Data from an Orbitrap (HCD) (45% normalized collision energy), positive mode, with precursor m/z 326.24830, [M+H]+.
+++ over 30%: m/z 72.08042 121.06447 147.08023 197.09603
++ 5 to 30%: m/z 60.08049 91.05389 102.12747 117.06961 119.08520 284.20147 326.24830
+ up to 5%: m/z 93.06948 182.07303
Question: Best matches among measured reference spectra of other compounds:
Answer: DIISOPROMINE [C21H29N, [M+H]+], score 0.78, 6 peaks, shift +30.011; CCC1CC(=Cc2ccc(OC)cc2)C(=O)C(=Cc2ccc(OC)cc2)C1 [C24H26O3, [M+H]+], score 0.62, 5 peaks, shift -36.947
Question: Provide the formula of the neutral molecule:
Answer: C22H31NO
Question: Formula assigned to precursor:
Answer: C22H32NO+
Question: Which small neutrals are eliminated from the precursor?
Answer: C3H6 (propene) to 284.20147
Question: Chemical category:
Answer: Benzenoids > Benzene and substituted derivatives > Diphenylmethanes
Question: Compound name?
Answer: tolterodine
Question: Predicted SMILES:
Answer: c1cc(O)c(C(CCN(C(C)C)C(C)C)c2ccccc2)cc1C
